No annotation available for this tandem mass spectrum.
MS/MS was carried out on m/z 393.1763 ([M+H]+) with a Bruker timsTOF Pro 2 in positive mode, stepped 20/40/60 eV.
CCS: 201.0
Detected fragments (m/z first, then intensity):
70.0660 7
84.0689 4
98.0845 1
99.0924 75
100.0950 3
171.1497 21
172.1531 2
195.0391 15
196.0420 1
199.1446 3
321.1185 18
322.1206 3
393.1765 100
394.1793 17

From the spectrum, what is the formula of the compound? C19H25FN4O2S
What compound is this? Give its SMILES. CC(C)(CO)N1CCN(CC(=O)Nc2nc(-c3ccc(F)cc3)cs2)CC1
